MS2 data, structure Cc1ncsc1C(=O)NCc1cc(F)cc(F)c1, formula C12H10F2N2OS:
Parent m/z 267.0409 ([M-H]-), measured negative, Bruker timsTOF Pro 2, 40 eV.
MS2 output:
[70.9968,1.00];
[93.0147,0.09] "C6H2F-";
[98.0079,0.40];
[113.0208,0.18] "C6H3F2-"
Collision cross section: 157.0
